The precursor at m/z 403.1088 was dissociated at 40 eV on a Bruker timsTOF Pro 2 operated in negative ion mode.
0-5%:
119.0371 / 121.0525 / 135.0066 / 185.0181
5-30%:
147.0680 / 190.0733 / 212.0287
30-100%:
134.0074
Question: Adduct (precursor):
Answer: [M-H]-
Question: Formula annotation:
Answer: C19H16N8OS
Question: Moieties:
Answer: amide; aniline nitrogen; nitrile; benzene ring; pyrazole; thiazole
Question: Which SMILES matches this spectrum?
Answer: N#Cc1c(CCCNC(=O)c2nccnc2-c2nc3ccccc3s2)n[nH]c1N
